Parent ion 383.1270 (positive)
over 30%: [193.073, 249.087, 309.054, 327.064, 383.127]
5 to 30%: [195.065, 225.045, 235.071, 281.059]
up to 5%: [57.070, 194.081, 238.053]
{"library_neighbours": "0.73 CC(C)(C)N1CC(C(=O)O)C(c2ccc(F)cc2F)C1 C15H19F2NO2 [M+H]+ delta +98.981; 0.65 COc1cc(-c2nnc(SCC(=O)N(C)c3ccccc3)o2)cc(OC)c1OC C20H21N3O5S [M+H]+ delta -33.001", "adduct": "[M+H]+", "formula": "C17H22N2O6S", "fragments": "327.064 C13H15N2O6S+; 309.054 C13H13N2O5S+; 281.059 C12H13N2O4S+", "rdbe": "8", "class": "Anisoles", "smiles": "CCCCOC(=O)CSc1nnc(-c2cc(OC)c(OC)c(OC)c2)o1", "instrument": "Orbitrap ID-X", "collision_energy": "NCE 20%"}
